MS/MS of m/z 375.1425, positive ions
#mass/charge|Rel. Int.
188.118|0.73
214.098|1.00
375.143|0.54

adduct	[M+H]+
formula	C19H17F3N4O
smiles	Cc1nn(C)c(NC(=O)NCc2cc(F)c(F)c(F)c2)c1-c1ccccc1
instrument	Orbitrap ID-X
collision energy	20% (normalized)
